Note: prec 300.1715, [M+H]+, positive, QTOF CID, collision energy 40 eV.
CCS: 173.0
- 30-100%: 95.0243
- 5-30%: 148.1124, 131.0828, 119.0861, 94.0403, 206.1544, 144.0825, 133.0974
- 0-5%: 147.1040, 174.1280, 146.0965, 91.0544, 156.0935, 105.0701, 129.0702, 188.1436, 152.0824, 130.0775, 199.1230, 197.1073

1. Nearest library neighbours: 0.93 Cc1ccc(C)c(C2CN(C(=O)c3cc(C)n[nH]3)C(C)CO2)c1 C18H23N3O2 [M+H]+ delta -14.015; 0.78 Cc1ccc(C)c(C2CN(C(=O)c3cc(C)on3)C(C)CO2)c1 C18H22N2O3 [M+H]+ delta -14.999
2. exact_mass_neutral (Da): 299.1634
3. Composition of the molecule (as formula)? C17H21N3O2
4. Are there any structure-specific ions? 91.0544 = benzyl/tropylium
5. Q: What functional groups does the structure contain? amide, benzene ring, morpholine, pyrazole
6. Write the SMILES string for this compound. Cc1ccc(C)c(C2CN(C(=O)c3cc[nH]n3)C(C)CO2)c1
